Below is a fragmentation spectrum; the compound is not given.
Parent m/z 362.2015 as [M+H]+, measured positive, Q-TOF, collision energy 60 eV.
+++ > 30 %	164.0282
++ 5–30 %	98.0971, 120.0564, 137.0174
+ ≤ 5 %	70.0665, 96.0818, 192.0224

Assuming [M+H]+, what neutral mass results? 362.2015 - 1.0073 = 361.1942 Da.
Mass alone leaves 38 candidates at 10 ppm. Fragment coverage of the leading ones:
C18H27N5OS +1.6 ppm, 100%
C17H29ClFN3O2 +2.7 ppm, 100%
C16H29FN3O3P +3.2 ppm, 100%
C15H25F2N5O3 +4.6 ppm, 100%
C15H25F2N5O3 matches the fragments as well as C18H27N5OS; still, the formula is C18H27N5OS (+1.6 ppm, RDBE 8).
Consistent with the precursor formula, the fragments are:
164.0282 C7H6N3S+, loss of C11H22N2O
98.0971 C6H12N+, loss of C12H16N4OS
70.0665 C4H8N+, loss of C14H20N4OS
Annotation: CC(C)CN(C(=O)c1cnc(-c2cnn(C)c2)s1)C1CCN(C)CC1, C18H27N5OS
